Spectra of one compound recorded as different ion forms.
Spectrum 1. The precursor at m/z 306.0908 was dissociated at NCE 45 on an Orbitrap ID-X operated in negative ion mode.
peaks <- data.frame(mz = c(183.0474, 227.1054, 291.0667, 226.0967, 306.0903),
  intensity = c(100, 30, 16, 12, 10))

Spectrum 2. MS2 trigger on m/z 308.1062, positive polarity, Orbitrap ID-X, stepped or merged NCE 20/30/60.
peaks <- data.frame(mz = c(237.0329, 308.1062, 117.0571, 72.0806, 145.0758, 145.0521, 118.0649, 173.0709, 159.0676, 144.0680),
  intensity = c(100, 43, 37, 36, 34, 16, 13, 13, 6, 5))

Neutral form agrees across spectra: 307.0981 from 306.0908 as [M-H]-; 307.0989 from 308.1062 as [M+H]+.
{"formula": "C14H17N3O3S", "fragments": "from the [M+H]+ precursor, 237.0329 C10H9N2O3S+, 145.0758 C9H9N2+, 145.0521 C9H7NO+, 117.0571 C8H7N+, 72.0806 C4H10N+", "name": "N-((6-(furan-2-yl)pyridin-3-yl)methyl)pyrrolidine-1-sulfonamide", "smiles": "O=S(=O)(NCc1ccc(-c2ccco2)nc1)N1CCCC1"}
